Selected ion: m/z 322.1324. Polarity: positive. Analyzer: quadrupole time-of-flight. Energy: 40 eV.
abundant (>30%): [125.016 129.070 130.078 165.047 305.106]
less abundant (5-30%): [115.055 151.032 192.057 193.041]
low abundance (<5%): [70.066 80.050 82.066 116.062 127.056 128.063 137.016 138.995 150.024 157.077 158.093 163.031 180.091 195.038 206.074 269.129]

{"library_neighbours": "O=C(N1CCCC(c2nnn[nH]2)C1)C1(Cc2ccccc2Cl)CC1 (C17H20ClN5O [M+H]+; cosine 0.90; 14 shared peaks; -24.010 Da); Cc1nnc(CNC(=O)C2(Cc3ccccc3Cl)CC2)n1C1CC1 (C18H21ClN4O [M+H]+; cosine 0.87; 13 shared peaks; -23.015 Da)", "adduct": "[M+H]+", "candidate_formulas": "C13H21ClFN3O3 (-1.3 ppm), C16H20ClN3O2 (+2.2 ppm), C14H19ClF3N3 (+9.9 ppm); 46 CHNOPSFCl formulas within 10 ppm", "formula": "C16H20ClN3O2", "diagnostic_ions": "125.016 = chlorobenzyl", "groups": "amide; urea; benzene ring; pyrrolidine; aryl chloride", "smiles": "NC(=O)N1CCC(NC(=O)C2(Cc3ccccc3Cl)CC2)C1"}
